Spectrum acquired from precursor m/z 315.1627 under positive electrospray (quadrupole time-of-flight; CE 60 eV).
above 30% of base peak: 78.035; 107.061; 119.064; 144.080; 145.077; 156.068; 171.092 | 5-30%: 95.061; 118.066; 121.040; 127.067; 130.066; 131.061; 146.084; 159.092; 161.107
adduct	[M+H]+
neutral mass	314.1543
precursor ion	C17H20FN4O+
formula	C17H19FN4O
smiles	N(C)(C(=O)C1CN(c2ccccn2)CC1C)c1ncccc1F
